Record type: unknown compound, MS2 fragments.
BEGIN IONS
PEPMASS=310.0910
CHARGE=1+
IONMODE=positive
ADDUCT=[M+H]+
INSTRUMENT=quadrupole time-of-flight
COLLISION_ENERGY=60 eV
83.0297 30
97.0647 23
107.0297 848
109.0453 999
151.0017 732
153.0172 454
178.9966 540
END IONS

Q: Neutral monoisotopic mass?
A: 309.0835
Q: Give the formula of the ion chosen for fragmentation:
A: C15H17FNO3S+
Q: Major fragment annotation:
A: 178.9966 C9H4FOS+, 153.0172 C8H6FS+, 151.0017 C8H4FS+, 109.0453 C7H6F+
Q: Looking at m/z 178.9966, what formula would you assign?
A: C9H4FOS+
Q: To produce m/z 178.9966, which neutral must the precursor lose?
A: C6H13NO2
Q: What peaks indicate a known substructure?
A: 109.0453 = fluorobenzyl
Q: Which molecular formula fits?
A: C15H16FNO3S
Q: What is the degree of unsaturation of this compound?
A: 8
Q: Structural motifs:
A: amide; alcohol; benzene ring; thiophene; aryl fluoride
Q: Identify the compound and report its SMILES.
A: O=C(NC1(CO)CCOCC1)c1cc2cc(F)ccc2s1
